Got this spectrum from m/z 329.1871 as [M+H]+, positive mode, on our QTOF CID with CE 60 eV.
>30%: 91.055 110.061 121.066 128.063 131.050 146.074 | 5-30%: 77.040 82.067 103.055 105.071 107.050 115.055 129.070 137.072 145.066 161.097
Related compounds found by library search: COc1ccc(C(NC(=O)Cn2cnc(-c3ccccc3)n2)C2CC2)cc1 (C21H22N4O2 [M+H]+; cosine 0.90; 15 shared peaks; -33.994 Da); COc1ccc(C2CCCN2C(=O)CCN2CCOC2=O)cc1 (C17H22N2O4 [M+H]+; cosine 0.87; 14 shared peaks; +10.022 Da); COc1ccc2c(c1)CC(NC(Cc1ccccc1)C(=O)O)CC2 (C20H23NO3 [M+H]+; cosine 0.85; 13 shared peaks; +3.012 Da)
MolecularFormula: C19H24N2O3
Which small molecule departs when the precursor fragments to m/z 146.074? C9H15N2O2
Molecular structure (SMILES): COc1ccc(C2CCN(C(=O)CCc3c(C)noc3C)C2)cc1
